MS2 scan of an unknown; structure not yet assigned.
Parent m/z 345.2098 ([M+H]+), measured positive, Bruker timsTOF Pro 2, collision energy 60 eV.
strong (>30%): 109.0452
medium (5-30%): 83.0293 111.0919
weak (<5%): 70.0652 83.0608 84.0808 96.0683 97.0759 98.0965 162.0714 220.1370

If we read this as [M+H]+, the neutral should be 345.2098 - 1.0073 = 344.2025 Da.
Elemental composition C19H25FN4O (+3.7 ppm, RDBE 9), picked from 29 formulas within 10 ppm.
Main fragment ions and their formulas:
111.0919 C6H11N2+, loss of C13H15FN2O
109.0452 C7H6F+, loss of C12H20N4O; fluorobenzyl
Fragment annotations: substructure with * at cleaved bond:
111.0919 *CN1CCN(*)C(C)C1
109.0452 *Cc1ccc(F)cc1
Conclusion: 1-[1-(3-cyclopropyl-1,2,4-oxadiazol-5-yl)ethyl]-4-[(4-fluorophenyl)methyl]-2-methylpiperazine, C19H25FN4O, CC1CN(Cc2ccc(F)cc2)CCN1C(C)c1nc(C2CC2)no1.
